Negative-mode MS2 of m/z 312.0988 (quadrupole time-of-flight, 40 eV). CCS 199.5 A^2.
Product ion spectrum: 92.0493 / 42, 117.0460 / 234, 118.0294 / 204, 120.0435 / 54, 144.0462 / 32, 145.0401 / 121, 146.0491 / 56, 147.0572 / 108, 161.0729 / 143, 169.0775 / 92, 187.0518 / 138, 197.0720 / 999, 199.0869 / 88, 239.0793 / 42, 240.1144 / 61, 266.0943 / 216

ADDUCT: [M-H]-
FORMULA: C16H15N3O4
SMILES: CC(NC(=O)c1ccc(NC(=O)c2ccccn2)cc1)C(=O)O
